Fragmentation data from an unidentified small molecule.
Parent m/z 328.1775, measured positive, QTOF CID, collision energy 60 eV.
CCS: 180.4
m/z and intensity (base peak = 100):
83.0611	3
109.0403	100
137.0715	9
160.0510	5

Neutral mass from [M+H]+: 328.1775 - 1.0073 = 327.1702 Da.
Formula: C17H21N5O2, +2.1 ppm, RDBE 10 (one of 30 candidates at 10 ppm).
Identify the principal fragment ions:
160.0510 C8H6N3O+, loss of C9H16N2O
137.0715 C7H9N2O+, loss of C10H13N3O
109.0403 C5H5N2O+, loss of C12H17N3O
83.0611 C4H7N2+, loss of C13H15N3O2
Proposed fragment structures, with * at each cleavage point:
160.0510 *C(=O)Nc1nc2ccccc2n1*
137.0715 *C(=O)c1cc(C)nn1CC
109.0403 *C(=O)c1cc(C)nn1*
83.0611 *c1cc(C)nn1*
This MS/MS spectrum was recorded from CCn1nc(C)cc1C(=O)Nc1nc2ccccc2n1CCOC, which has the formula C17H21N5O2.
